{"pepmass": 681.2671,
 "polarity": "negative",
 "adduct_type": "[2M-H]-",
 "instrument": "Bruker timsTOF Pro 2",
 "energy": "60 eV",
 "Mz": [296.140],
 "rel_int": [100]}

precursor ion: C36H37N6O8-
fragments: 296.140 C17H18N3O2-
formula: C18H19N3O4
groups: carboxylic acid, amide, methoxy, benzene ring, pyrimidine
smiles: COc1cccc(C(NC(=O)C2CCc3ncncc3C2)C(=O)O)c1
